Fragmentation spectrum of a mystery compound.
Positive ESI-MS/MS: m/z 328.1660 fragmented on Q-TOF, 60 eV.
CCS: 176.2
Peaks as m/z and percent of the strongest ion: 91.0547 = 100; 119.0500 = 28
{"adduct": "[M+H]+", "formula": "C18H21N3O3", "smiles": "Cc1ccccc1C(=O)N1CCOC(C)C1c1nc(C2CC2)no1"}
